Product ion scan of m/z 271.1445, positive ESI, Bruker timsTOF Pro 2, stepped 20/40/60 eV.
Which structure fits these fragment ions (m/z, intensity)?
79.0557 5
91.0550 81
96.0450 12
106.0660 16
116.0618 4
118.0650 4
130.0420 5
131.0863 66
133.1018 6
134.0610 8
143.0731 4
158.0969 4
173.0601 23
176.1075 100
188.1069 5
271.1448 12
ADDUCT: [M+H]+
FORMULA: C16H18N2O2
SMILES: C=CCC(C(=O)NCc1cnoc1C)c1ccccc1
